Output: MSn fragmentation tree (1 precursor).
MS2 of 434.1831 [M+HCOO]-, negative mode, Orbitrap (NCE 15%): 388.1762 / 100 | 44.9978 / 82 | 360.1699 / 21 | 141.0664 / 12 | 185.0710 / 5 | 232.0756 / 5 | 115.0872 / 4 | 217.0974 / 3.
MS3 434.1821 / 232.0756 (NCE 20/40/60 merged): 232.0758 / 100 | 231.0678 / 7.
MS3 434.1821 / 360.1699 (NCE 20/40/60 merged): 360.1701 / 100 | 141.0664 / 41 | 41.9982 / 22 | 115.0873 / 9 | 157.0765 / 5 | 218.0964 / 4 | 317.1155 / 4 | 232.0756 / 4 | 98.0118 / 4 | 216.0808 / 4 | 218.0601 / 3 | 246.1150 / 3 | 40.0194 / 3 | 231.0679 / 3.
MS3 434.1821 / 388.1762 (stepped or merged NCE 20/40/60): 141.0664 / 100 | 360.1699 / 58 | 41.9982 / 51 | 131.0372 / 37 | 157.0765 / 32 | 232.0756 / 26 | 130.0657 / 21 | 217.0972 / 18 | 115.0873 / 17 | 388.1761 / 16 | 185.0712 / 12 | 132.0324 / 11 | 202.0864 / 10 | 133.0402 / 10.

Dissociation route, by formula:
C23H24N5O4-, minus CH2O2 gives C22H22N5O2-
Which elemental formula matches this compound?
C22H23N5O2
Annotated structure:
n1(C(C(=O)NCCc2c[nH]c3ccccc23)C(C)C)nnc2ccccc2c1=O
Name:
EiM07-17983
